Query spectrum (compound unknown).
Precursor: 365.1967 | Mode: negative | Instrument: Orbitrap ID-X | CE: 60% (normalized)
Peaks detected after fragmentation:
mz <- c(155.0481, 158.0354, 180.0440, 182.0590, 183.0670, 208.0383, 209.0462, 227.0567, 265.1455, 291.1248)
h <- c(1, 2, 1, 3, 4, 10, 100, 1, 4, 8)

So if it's [M-H]-, the molecule itself is 365.1967 + 1.0073 = 366.2040 Da.
Mass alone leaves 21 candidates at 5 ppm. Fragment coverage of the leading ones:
C16H27ClN8 -2.0 ppm, 88%
C17H31FO7 -3.8 ppm, 88%
C21H26N4O2 -4.4 ppm, 99%
C12H28FN8O2P -4.7 ppm, 84%
Top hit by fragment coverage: C21H26N4O2 [-4.4 ppm, RDBE 11]
Product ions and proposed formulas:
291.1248 C17H15N4O-, loss of C4H10O
265.1455 C16H17N4-, loss of C5H8O2
209.0462 C11H5N4O-, loss of C10H20O
208.0383 C11H4N4O-, loss of C10H21O
183.0670 C10H7N4-, loss of C11H18O2
What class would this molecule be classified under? Organoheterocyclic compounds > Diazanaphthalenes > Benzodiazines
All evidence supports C21H26N4O2 with the connectivity CCC(C)OC(=O)c1c(N)n(C2CCCCC2)c2nc3ccccc3nc12.
